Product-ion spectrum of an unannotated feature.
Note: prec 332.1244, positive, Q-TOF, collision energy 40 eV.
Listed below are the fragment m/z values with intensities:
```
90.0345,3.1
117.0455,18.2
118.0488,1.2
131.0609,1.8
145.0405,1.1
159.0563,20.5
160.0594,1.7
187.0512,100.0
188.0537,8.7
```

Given [M+H]+, one obtains M = 332.1244 - 1.0073 = 331.1171 Da.
Filtering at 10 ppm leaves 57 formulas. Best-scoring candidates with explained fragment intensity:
C16H17N3O5 +0.9 ppm, 100%
C13H18FN3O6 -2.5 ppm, 100%
C10H18N7O4P +4.0 ppm, 100%
Rather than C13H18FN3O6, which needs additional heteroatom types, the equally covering C16H17N3O5 is selected (+0.9 ppm, RDBE 10).
Breaking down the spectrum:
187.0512 C10H7N2O2+, loss of C6H11NO3
159.0563 C9H7N2O+, loss of C7H11NO4
117.0455 C7H5N2+, loss of C9H13NO5
90.0345 C6H4N+, loss of C10H14N2O5
Solution: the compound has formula C16H17N3O5 and SMILES c1c(C(=O)N2CCOC(CC(=O)O)C2)cccc1-c1noc(C)n1.
